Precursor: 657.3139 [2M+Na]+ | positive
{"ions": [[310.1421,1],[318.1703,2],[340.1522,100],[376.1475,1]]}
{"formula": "C18H23NO4", "fragments": "340.1522 C18H23NNaO4+", "groups": "carboxylic acid, amide, methoxy, benzene ring, piperidine", "smiles": "COc1cc(C2(C(=O)N3CCCC(C(=O)O)C3)CC2)ccc1C", "name": "1-[1-(3-methoxy-4-methylphenyl)cyclopropanecarbonyl]piperidine-3-carboxylic acid", "instrument": "Bruker timsTOF Pro 2", "collision_energy": "20/40/60 eV combined", "ccs": "244.3"}
